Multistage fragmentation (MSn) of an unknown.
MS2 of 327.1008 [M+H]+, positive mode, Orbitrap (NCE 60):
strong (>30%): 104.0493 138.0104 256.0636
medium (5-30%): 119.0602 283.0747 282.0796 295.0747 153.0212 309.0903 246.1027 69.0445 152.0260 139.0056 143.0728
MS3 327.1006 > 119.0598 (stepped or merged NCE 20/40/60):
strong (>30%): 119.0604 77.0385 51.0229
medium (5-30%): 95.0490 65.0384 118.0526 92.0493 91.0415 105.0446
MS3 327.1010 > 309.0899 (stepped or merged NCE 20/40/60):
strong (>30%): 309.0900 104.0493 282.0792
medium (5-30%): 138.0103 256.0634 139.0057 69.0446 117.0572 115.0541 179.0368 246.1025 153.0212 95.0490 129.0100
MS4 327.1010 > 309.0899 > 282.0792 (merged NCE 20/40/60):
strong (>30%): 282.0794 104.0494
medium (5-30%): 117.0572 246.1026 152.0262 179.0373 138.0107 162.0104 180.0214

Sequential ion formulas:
C17H16ClN4O+ -(H2O)-> C17H14ClN4+ -(CHN)-> C16H13ClN3+
Neutral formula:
C17H15ClN4O
Any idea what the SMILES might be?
c1(-c2ccccc2)nnc(-c2ccc(Cl)cc2)c(NCCO)n1
